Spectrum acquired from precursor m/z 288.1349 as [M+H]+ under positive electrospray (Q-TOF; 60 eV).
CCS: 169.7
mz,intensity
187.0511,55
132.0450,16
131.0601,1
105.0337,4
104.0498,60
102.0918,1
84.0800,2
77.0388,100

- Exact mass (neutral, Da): 287.1270
- Going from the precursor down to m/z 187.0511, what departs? C5H11NO
- Motif-indicating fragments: 77.0388 = phenyl
- Elemental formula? C15H17N3O3
- Ring/double-bond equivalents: 9
- Enter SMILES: O=C(NCC1CCCO1)c1nn(-c2ccccc2)cc1O
